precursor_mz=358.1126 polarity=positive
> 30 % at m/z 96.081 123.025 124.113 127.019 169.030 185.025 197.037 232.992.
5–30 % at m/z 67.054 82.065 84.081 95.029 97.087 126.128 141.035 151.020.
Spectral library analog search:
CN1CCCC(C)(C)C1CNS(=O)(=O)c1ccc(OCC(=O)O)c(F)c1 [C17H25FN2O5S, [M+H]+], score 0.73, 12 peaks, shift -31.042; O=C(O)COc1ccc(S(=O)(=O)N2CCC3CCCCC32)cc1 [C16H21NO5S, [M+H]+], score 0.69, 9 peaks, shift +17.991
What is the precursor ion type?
[M+H]+
Q: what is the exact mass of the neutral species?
357.1046
Formulas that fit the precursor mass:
C11H24ClN5O2S2 (-1.9 ppm), C16H20FNO5S (+2.0 ppm), C12H20FNO10 (-5.0 ppm), C17H19N5S2 (-8.0 ppm); 92 CHNOPSFCl formulas within 10 ppm
Formula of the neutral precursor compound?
C16H20FNO5S
Interpreted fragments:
232.992 C8H6FO5S+; 169.030 C8H6FO3+; 124.113 C8H14N+; 123.025 C7H4FO+; 96.081 C6H10N+
Compound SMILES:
O=C(O)COc1ccc(S(=O)(=O)N2CCCC(C3CC3)C2)cc1F
Instrument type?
Bruker timsTOF Pro 2
Energy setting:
40 eV
CCS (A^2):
179.9
